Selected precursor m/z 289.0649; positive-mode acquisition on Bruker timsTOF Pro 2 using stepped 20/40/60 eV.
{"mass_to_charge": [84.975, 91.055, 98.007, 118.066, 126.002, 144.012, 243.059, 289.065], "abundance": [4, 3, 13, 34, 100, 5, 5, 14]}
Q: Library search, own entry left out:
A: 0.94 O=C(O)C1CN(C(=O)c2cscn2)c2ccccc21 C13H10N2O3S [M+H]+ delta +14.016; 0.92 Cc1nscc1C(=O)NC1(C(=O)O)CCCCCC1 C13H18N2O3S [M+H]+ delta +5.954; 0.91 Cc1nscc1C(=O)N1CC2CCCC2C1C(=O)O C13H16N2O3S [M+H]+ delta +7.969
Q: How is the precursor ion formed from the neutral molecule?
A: [M+H]+
Q: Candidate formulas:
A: C8H11F3N2O6 (+2.4 ppm), C14H12N2O3S (+2.6 ppm), C11H10F6O2 (-3.0 ppm), C11H16ClF3OS (+4.8 ppm), C6H8F4N6O3 (-6.2 ppm); 53 CHNOPSFCl formulas within 10 ppm
Q: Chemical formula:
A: C14H12N2O3S
Q: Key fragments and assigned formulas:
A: 126.002 C5H4NOS+; 118.066 C8H8N+; 98.007 C4H4NS+
Q: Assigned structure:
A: Cc1nc(C(=O)N2CC(C(=O)O)c3ccccc32)cs1
